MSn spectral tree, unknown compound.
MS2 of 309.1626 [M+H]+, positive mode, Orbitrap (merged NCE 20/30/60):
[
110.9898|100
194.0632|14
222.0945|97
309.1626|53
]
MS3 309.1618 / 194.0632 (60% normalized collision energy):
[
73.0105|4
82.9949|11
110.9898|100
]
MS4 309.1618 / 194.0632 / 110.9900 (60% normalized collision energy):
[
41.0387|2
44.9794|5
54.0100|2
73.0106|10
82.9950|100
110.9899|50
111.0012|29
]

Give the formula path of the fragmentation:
C16H25N2O2S+, minus C6H13NO gives C10H12NOS+, minus C5H9N gives C5H3OS+
Formula: C16H24N2O2S
Smiles: O=C(c1ccsc1)N1CCCCC1CCN1CCOCC1
Name: 4-{2-[1-(THIOPHENE-3-CARBONYL)PIPERIDIN-2-YL]ETHYL}MORPHOLINE
